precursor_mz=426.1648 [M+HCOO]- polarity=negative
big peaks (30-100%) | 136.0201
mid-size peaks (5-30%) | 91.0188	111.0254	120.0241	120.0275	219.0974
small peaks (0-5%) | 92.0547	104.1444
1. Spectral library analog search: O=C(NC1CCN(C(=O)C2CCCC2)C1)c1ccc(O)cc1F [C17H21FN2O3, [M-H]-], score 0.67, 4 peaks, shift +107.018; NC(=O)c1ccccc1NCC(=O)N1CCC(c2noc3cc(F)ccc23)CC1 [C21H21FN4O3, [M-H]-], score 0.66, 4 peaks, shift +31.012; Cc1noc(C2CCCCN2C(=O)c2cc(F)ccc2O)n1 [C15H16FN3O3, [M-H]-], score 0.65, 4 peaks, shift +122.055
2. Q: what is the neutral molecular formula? C19H22F3N3O2
3. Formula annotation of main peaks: 136.0201 C7H3FNO-, 120.0275 C4H4F2NO-, 120.0241 C7H3FN-, 91.0188 C6H3O-
4. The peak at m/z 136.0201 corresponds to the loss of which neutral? C13H20F2N2O3
5. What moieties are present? urea; benzene ring; piperidine; aryl fluoride
6. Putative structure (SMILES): O=C(NCC1CCCC1(F)F)N1CCC(c2noc3cc(F)ccc23)CC1
7. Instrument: Bruker timsTOF Pro 2
8. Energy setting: 60 eV
9. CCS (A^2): 196.0
